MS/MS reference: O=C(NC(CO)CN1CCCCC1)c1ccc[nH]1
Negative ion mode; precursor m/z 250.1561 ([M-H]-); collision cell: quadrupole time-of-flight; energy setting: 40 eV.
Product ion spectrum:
minor (≤ 5 %):
137.072 / 148.034
moderate (5–30 %):
66.035 / 91.030 / 117.046 / 146.070 / 147.054 / 148.028 / 163.051 / 191.117 / 220.145 / 250.154
major (> 30 %):
109.041 / 135.057 / 232.146
CCS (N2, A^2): 162.2
